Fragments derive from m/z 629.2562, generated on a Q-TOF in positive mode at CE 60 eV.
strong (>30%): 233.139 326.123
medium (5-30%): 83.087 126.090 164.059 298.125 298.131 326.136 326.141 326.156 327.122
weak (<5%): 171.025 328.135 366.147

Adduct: [2M+Na]+
Formula: C14H17N5O3
Precursor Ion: C28H34N10NaO6+
Fragments: 326.123 C14H17N5NaO3+, 83.087 C6H11+
Smiles: C1CN(C(=O)c2nc(-c3cnc(OC)cn3)no2)CCC1C
